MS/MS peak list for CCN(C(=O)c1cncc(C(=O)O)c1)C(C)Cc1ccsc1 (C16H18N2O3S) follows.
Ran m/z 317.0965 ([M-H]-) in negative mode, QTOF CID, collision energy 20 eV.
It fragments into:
MZ 317.0968 INT 100 = C16H17N2O3S-
MZ 202.0333 INT 64
MZ 194.0644 INT 58 = C10H12NOS-
MZ 149.0719 INT 30 = C8H9N2O-
MZ 123.0268 INT 20 = C7H7S-
MZ 78.0356 INT 14 = C5H4N-
MZ 273.1068 INT 12 = C15H17N2OS-
MZ 175.0874 INT 9 = C10H11N2O-
MZ 200.0178 INT 4
MZ 202.0698 INT 2
Collision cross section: 176.8
